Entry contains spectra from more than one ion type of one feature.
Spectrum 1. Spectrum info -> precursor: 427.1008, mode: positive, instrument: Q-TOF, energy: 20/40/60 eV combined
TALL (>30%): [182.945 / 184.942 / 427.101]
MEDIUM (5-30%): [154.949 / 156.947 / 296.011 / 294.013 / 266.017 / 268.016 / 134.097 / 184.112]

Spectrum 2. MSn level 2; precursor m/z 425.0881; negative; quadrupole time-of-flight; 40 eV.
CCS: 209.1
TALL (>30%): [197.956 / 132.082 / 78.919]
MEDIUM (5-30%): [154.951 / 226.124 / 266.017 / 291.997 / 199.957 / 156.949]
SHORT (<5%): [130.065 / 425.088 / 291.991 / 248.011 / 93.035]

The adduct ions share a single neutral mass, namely 426.0935 from 427.1008 as [M+H]+, 426.0954 from 425.0881 as [M-H]-.
Write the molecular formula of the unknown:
C22H23BrN2O2
MS2 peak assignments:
from the [M+H]+ precursor, 294.013 C13H13BrNO2+, 266.017 C12H13BrNO+, 182.945 C7H4BrO+, 154.949 C6H4Br+, 134.097 C9H12N+
SMILES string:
O=C(Nc1ccc2c(c1)CCC2)C1CCN(C(=O)c2ccc(Br)cc2)CC1
What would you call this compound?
1-(4-bromobenzoyl)-N-(2,3-dihydro-1H-inden-5-yl)piperidine-4-carboxamide
